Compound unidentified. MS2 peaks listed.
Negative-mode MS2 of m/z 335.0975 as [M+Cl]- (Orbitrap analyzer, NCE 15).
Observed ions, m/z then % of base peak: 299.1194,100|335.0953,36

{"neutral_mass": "300.1274", "fragments": "299.1194 C17H16FN2O2-", "neutral_losses": "ClH (hydrogen chloride) to 299.1194", "formula": "C17H17FN2O2", "smiles": "CC(NC(=O)CNC(=O)c1cccc(F)c1)c1ccccc1"}
